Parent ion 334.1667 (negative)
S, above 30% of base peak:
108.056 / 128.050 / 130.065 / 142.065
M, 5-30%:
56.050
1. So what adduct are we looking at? [M-H]-
2. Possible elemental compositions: C19H29NS2 (-0.5 ppm), C19H21N5O (-1.9 ppm), C18H25NO5 (+2.1 ppm); 12 CHNOPSFCl formulas within 5 ppm
3. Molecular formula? C19H21N5O
4. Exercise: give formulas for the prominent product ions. 142.065 C10H8N-; 130.065 C9H8N-; 128.050 C9H6N-; 108.056 C5H6N3-; 56.050 C3H6N-
5. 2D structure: c12ccccc1[nH]cc2CC(=O)N(C)C1CN(c2ccc(C)nn2)C1
6. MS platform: Orbitrap ID-X
7. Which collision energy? NCE 60%
